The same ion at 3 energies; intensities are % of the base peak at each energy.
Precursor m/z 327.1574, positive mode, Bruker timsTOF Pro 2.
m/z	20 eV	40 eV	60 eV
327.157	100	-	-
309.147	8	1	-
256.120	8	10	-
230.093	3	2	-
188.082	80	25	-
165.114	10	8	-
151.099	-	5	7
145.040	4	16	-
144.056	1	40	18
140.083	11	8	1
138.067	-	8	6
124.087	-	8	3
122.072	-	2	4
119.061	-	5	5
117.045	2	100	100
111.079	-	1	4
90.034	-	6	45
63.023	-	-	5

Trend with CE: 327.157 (C16H19N6O2+) dominant early, 117.045 (C7H5N2+) dominant late.
Question: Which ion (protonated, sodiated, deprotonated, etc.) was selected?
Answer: [M+H]+
Question: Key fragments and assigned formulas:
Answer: 256.120 C13H14N5O+; 188.082 C10H10N3O+; 145.040 C8H5N2O+; 144.056 C8H6N3+; 140.083 C6H10N3O+; 117.045 C7H5N2+; 90.034 C6H4N+
Question: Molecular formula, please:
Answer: C16H18N6O2
Question: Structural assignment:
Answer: CCc1n[nH]c(C2CN(C(=O)c3ccc(C#N)c(C)n3)CCO2)n1
Question: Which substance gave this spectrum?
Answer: 6-[2-(3-ethyl-1H-1,2,4-triazol-5-yl)morpholine-4-carbonyl]-2-methylpyridine-3-carbonitrile
